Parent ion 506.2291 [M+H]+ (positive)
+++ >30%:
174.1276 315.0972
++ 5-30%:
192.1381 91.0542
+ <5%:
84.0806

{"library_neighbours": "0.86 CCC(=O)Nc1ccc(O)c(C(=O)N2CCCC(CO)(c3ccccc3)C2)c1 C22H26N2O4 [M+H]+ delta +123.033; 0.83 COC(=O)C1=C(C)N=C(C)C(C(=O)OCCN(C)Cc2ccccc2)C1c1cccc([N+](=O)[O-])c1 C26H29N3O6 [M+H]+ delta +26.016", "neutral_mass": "505.2213", "formula": "C28H31N3O6", "fragments": "315.0972 C16H15N2O5+; 192.1381 C12H18NO+; 174.1276 C12H16N+; 91.0542 C7H7+", "diagnostic_ions": "91.0542 = benzyl/tropylium; 84.0806 = tetrahydropyridinium (piperidine type)", "class": "Benzylpiperidines", "smiles": "COC(=O)C1=C(C)NC(C)=C(C(=O)OC2CCCN(Cc3ccccc3)C2)C1c1cccc([N+](=O)[O-])c1", "name": "Benidipine", "instrument": "Orbitrap ID-X", "collision_energy": "NCE 30"}
